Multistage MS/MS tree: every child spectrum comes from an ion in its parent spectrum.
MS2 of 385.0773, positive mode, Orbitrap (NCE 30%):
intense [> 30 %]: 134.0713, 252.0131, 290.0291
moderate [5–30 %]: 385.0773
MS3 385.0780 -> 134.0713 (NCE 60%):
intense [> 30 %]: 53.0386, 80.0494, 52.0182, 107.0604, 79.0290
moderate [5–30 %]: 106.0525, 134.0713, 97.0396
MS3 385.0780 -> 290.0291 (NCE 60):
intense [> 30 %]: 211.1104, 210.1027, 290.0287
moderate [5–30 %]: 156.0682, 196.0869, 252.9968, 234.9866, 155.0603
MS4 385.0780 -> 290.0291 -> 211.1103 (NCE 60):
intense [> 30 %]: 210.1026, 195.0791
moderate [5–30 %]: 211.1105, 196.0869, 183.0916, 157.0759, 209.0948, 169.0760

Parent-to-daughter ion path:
C17H18BrN6+ -(C10H10BrN3)-> C7H8N3+
C17H18BrN6+ -(C4H5N3)-> C13H13BrN3+ -(Br)-> C13H13N3+
1. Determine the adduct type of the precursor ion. [M+H]+
2. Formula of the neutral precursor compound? C17H17BrN6
3. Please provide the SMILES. Cc1nc2nc(NC3CN(c4cnccn4)C3)ccc2c(C)c1Br
